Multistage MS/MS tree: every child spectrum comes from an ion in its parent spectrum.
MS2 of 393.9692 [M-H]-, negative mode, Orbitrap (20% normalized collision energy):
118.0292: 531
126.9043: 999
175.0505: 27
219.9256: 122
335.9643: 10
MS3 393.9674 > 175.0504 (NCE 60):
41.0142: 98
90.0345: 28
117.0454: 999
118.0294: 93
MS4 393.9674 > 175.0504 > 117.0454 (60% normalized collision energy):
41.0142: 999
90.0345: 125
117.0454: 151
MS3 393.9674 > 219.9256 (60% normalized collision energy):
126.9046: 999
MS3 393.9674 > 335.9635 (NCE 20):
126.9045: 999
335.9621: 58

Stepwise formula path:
C14H9IN3O3- -(C5H2INO)-> C9H7N2O2- -(C2H2O2)-> C7H5N2-
C14H9IN3O3- -(C9H6N2O2)-> C5H3INO-
Formula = C14H10IN3O3
Name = 2-(2-cyanophenoxy)-N'-[(5-iodo-2-furyl)methylene]acetohydrazide
Smiles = N#Cc1ccccc1OCC(=O)NN=Cc1ccc(I)o1
